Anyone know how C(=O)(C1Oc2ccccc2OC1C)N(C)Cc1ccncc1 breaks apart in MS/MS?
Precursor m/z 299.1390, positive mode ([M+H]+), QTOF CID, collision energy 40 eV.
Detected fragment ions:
69.034	8
80.050	28
93.058	12
107.061	11
121.077	29
123.093	14
149.072	8
191.119	100
